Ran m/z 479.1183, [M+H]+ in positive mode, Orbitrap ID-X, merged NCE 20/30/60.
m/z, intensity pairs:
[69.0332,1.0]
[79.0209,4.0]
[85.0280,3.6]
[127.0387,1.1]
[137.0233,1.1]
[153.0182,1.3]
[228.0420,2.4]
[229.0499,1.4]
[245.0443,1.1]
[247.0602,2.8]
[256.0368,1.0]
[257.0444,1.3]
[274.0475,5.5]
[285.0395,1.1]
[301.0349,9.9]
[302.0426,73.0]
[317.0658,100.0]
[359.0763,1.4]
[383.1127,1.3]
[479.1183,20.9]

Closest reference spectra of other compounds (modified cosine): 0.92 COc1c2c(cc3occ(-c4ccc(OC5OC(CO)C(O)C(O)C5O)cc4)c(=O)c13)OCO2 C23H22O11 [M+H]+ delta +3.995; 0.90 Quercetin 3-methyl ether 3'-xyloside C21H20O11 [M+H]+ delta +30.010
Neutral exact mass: 478.1111
Candidate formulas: C22H22O12 (-0.2 ppm), C19H14F4N8O3 (-3.1 ppm), C12H24Cl2N8O8 (+3.4 ppm), C15H25ClF6N2O4S (-3.7 ppm), C22H18F4N4O2S (+4.9 ppm); 220 CHNOPSFCl formulas within 5 ppm
Formula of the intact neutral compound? C22H22O12
Into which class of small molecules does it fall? Flavonoid glycosides
Functional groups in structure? phenol, alcohol, methoxy, glycoside, benzene ring
Give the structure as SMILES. Oc1cc(O)cc2oc(-c3ccc(O)c(OC4OC(CO)C(O)C(O)C4O)c3)c(OC)c(=O)c12
